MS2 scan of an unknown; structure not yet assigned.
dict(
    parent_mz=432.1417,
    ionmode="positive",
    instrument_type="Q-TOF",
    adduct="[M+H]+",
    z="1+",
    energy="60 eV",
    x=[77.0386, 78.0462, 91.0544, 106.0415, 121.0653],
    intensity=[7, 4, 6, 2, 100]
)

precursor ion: C21H26N3O3S2+
fragments: 121.0653 C8H9O+, 91.0544 C7H7+, 78.0462 C6H6+, 77.0386 C6H5+
diagnostic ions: 121.0653 = methoxybenzyl, 91.0544 = benzyl/tropylium, 77.0386 = phenyl
formula: C21H25N3O3S2
smiles: COc1ccc(COCC(O)CSc2nc(N)c3c4c(sc3n2)CCCC4)cc1
